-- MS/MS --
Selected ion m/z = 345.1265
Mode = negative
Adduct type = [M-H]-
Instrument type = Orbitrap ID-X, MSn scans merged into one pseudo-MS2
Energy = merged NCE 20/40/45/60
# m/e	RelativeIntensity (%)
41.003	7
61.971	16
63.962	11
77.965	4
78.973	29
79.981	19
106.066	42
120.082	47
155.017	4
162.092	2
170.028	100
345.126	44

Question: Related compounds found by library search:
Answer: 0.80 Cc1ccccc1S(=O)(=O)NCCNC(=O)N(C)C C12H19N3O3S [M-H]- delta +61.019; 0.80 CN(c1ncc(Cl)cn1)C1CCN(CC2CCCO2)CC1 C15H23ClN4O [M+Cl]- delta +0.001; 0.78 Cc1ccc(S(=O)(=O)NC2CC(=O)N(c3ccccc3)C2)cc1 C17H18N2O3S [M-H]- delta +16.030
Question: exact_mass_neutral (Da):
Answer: 346.1351
Question: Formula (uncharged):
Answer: C18H22N2O3S
Question: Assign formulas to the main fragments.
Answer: 170.028 C7H8NO2S-; 120.082 C8H10N-; 106.066 C7H8N-; 79.981 H2NO2S-; 78.973 HNO2S-; 63.962 O2S-; 61.971 NOS-; 41.003 C2HO-
Question: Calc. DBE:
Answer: 9
Question: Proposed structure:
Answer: Cc1ccc(S(=O)(=O)NCCC(=O)Nc2c(C)cccc2C)cc1
